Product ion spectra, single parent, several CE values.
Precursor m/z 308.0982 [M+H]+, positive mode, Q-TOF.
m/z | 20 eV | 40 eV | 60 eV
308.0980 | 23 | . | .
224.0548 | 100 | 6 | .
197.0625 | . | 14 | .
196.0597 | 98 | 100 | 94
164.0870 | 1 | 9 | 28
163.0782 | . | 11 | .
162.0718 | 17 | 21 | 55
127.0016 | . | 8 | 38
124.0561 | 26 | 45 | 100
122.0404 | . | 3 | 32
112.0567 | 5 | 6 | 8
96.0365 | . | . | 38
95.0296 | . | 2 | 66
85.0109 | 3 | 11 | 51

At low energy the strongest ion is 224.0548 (C11H11FNOS+), but at high energy 124.0561 (C7H7FN+) outgrows it.
Formula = C13H14FN5OS
Smiles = Cn1nnnc1SC1CCCN(c2cccc(F)c2)C1=O
Name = 1-(3-fluorophenyl)-3-[(1-methyl-1H-1,2,3,4-tetrazol-5-yl)sulfanyl]piperidin-2-one
